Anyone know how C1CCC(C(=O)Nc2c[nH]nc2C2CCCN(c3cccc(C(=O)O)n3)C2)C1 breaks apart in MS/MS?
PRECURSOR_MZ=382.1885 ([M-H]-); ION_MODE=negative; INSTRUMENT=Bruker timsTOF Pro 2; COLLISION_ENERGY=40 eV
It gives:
strong (>30%): 232.146 [C13H18N3O-] 244.145 [C14H18N3O-] 338.199 [C19H24N5O-]
medium (5-30%): 93.045 [C5H5N2-] 136.088 [C7H10N3-]
weak (<5%): 108.020 [C4H2N3O-] 112.076 [C6H10NO-] 177.090 214.135 [C13H16N3-] 242.141 [C13H16N5-]
Ion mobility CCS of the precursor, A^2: 204.3
